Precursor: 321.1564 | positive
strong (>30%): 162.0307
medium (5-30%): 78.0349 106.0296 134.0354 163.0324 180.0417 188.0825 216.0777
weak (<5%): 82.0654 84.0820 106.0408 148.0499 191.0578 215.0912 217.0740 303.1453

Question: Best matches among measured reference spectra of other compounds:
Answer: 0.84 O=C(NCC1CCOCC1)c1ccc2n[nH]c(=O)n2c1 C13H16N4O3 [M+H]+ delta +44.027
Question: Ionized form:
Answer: [M+H]+
Question: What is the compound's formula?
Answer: C15H20N4O4
Question: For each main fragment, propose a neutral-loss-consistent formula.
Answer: 216.0777 C11H10N3O2+, 162.0307 C7H4N3O2+, 134.0354 C6H4N3O+, 84.0820 C5H10N+, 78.0349 C5H4N+
Question: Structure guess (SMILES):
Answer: COCC1CN(C(=O)c2cccn3c(=O)[nH]nc23)CC(C)(C)O1
Question: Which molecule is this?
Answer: 8-[6-(methoxymethyl)-2,2-dimethylmorpholine-4-carbonyl]-2H,3H-[1,2,4]triazolo[4,3-a]pyridin-3-one
Question: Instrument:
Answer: Bruker timsTOF Pro 2
Question: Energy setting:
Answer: 40 eV
Question: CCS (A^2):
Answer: 175.3
